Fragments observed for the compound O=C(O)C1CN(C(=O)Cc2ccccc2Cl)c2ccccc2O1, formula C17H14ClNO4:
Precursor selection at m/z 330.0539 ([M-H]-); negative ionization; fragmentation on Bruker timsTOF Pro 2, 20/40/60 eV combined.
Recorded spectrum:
Dominant [> 30 %]: m/z 134.062,178.051
Intermediate [5–30 %]: m/z 108.045,118.030,132.045
Minor [≤ 5 %]: m/z 93.035
